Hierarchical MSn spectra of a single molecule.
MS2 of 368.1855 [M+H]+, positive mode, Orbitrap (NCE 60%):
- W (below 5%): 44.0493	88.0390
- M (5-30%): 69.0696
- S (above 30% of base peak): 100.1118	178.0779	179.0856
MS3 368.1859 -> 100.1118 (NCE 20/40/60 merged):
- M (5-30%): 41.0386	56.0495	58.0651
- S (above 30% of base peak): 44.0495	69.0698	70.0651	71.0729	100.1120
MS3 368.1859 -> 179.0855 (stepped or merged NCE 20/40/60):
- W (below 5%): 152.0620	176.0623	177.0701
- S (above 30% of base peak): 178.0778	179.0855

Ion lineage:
C22H26NO4+ -(C16H12O4)-> C6H14N+
C22H26NO4+ -(C8H15NO4)-> C14H11+
From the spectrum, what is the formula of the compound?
C22H25NO4
Give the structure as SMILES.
CCC(C)C(C(=O)O)N(C)C(=O)OCC1c2ccccc2-c2ccccc21
Library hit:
Fmoc-N-Me-Ile-OH
